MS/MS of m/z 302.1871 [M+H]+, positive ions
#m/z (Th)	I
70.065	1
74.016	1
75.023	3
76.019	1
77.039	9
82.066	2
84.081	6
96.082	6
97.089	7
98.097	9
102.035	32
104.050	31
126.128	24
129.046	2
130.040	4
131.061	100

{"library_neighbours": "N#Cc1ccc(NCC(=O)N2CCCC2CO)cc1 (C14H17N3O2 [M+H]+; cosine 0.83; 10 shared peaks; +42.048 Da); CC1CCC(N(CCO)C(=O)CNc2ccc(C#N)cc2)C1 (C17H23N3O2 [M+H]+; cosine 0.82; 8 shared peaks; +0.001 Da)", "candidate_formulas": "C17H23N3O2 (+2.6 ppm), C11H25F2N3O4 (-4.9 ppm), C12H21F2N7 (-9.4 ppm); 15 CHNOPSFCl formulas within 10 ppm", "formula": "C17H23N3O2", "fragments": "131.061 C8H7N2+; 126.128 C8H16N+; 104.050 C7H6N+; 102.035 C7H4N+; 98.097 C6H12N+; 97.089 C6H11N+; 96.082 C6H10N+; 77.039 C6H5+", "diagnostic_ions": "84.081 = tetrahydropyridinium (piperidine type), 77.039 = phenyl", "rdbe": "8", "smiles": "CCC(O)C1CCCCN1C(=O)CNc1ccc(C#N)cc1", "instrument": "Bruker timsTOF Pro 2", "collision_energy": "60 eV"}
